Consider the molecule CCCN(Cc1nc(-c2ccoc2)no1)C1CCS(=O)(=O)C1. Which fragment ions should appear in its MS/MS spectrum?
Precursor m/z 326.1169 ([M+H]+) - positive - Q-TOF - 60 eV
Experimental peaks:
ProductMz,relative abundance
148.044,100.0
190.091,22.9
119.017,17.4
162.059,16.6
68.050,15.8
82.064,5.4
150.038,3.2
72.081,3.2
98.098,2.7
83.074,2.2
CCS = 174.0
